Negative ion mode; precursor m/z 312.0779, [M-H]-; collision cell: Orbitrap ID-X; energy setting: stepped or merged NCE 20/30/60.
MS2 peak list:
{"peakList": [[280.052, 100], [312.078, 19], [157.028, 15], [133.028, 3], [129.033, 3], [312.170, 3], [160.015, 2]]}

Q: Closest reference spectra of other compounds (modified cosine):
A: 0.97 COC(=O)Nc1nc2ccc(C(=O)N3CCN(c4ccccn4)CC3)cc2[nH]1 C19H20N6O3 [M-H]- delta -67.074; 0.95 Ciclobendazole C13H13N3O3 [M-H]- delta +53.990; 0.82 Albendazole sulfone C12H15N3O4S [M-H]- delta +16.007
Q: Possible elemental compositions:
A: C11H21ClFN3S2 (+0.7 ppm), C11H13ClFN7O (-0.8 ppm), C9H20N3O5PS (-3.0 ppm), C16H12FN3O3 (-3.5 ppm), C14H11F4N3O (+4.3 ppm); 26 CHNOPSFCl formulas within 5 ppm
Q: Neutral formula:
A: C16H12FN3O3
Q: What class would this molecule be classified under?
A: Benzenoids > Benzene and substituted derivatives > Benzophenones
Q: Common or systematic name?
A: Flubendazole
Q: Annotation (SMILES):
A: COC(=O)Nc1nc2ccc(C(=O)c3ccc(F)cc3)cc2[nH]1
